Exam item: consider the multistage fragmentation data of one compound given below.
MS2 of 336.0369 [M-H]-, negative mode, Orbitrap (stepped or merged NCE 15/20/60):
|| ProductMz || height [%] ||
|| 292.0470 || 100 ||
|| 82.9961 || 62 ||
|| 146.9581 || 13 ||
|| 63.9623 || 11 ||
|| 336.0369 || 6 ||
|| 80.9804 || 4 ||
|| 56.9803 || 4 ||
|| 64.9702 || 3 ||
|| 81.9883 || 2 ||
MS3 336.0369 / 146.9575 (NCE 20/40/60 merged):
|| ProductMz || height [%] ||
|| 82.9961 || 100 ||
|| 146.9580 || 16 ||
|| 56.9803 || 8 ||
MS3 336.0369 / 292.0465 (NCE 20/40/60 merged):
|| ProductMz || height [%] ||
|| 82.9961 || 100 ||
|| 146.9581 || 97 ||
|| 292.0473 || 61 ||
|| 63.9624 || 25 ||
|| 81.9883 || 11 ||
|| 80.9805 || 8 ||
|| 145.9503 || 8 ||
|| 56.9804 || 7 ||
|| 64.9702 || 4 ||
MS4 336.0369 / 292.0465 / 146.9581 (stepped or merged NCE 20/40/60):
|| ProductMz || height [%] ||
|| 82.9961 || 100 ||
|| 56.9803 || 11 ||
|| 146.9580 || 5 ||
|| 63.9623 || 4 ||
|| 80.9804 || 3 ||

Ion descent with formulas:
C15H14NO4S2-, minus C11H11NO2 gives C4H3O2S2-
C15H14NO4S2-, minus CO2 gives C14H14NO2S2-, minus C10H11N gives C4H3O2S2-
Give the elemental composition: C15H15NO4S2
Annotated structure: O=C(O)c1cc(S(=O)(=O)N(Cc2ccccc2)C2CC2)cs1
